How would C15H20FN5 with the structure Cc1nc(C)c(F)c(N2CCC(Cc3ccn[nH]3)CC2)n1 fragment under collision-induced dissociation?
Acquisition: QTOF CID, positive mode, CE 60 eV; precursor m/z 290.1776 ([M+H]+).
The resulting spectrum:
80.050 13
81.045 37
84.081 13
101.051 14
125.051 41
126.059 100
142.078 31
154.078 55
